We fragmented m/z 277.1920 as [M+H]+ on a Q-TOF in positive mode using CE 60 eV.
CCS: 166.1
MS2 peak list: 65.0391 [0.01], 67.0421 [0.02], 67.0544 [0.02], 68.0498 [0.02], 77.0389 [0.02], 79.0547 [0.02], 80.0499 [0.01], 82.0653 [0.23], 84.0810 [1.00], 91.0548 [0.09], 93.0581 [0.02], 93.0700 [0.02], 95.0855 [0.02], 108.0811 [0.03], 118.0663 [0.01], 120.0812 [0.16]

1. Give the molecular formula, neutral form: C16H24N2O2
2. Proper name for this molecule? 2-[2-(2-hydroxypropyl)pyrrolidin-1-yl]-N-(2-methylphenyl)acetamide
3. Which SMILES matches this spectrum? Cc1ccccc1NC(=O)CN1CCCC1CC(C)O
